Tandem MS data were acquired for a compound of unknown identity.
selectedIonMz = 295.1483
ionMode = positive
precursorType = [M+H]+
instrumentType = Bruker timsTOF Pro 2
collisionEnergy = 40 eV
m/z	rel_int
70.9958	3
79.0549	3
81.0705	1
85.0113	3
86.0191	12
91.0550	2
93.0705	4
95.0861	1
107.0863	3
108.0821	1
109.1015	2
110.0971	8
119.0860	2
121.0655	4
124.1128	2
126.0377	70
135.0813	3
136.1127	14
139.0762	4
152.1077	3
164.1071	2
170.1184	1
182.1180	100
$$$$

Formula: C15H22N2O2S
Groups: carboxylic acid; tertiary amine; pyrrolidine; thiazole
Smiles: Cc1nc(CN2CC(C(=O)O)C3(CCCC3)C2)sc1C
